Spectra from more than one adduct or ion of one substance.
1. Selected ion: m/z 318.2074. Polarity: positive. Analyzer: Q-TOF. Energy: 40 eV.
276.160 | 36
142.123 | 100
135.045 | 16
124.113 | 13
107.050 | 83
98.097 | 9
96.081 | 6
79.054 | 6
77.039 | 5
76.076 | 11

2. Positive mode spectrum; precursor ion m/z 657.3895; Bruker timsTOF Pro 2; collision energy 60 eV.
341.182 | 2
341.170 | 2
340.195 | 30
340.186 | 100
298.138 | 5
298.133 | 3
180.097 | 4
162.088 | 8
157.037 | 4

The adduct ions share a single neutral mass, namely 317.2001 from 318.2074 as [M+H]+; 317.2001 from 657.3895 as [2M+Na]+.
Formula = C19H27NO3
Fragments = from the [2M+Na]+ precursor, 340.186 C19H27NNaO3+; 162.088 C8H13NNaO+
Smiles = O=C(Cc1ccccc1OC(C)C)N1CCCOC2CCCC21
